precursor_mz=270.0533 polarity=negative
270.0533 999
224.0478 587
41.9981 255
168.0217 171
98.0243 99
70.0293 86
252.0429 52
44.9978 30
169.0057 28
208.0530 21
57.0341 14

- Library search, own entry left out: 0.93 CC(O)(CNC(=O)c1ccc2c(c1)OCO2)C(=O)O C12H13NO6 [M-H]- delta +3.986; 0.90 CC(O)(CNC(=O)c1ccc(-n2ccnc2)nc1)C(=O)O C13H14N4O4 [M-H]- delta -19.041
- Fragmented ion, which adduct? [M-H]-
- Monoisotopic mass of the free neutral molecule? 271.0611
- Formula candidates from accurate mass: C7H15Cl2N5O2 (+1.1 ppm), C16H8F3N (-1.1 ppm), C12H14ClNO4 (-2.1 ppm), C13H9N3O4 (+4.7 ppm); 15 CHNOPSFCl formulas within 5 ppm
- Top-ranked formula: C12H14ClNO4
- For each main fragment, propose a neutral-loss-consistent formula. 252.0429 C12H11ClNO3-, 224.0478 C11H11ClNO2-, 168.0217 C8H7ClNO-, 98.0243 C4H4NO2-, 70.0293 C3H4NO-, 44.9978 CHO2-, 41.9981 CNO-
- What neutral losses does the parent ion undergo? H2O (water) to 252.0429; CH2O2 (formic acid (or H2O + CO)) to 224.0478
- Detected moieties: carboxylic acid, amide, alcohol, benzene ring, aryl chloride
- Candidate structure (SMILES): Cc1ccc(C(=O)NCC(C)(O)C(=O)O)cc1Cl
- Instrument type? Orbitrap ID-X
- CE: merged NCE 20/30/60
